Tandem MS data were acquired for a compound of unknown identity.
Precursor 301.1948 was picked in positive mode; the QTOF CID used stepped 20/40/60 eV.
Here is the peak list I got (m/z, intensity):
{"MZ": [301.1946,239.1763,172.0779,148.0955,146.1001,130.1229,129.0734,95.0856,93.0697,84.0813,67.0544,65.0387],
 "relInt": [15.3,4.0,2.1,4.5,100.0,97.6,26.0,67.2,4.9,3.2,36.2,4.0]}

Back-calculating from [M+H]+, 301.1948 - 1.0073 yields a neutral mass of 300.1875 Da.
Only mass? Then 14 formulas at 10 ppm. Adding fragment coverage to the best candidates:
C13H22F2N6 +0.4 ppm, 33%
C15H28N2O2S +1.2 ppm, 98%
C8H25FN8OS +6.4 ppm, 67%
C15H25FN2O3 +8.7 ppm, 62%
C13H27F3N2S +9.4 ppm, 37%
Most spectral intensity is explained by C15H28N2O2S; it sits at +1.2 ppm with RDBE 3.
Working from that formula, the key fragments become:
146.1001 C7H16NS+, loss of C8H13NO2
130.1229 C7H16NO+, loss of C8H13NOS
129.0734 C7H13S+, loss of C8H16N2O2
95.0856 C7H11+, loss of C8H18N2O2S
67.0544 C5H7+, loss of C10H22N2O2S
Substructure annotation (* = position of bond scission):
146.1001 *NC1CCC(SCC)C1
130.1229 *NC1CCCCC1CO
129.0734 *C1CCC(SCC)C1
95.0856 *CC1CCCCC1*
Formula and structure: C15H28N2O2S; CCSC1CCC(NC(=O)NC2CCCCC2CO)C1
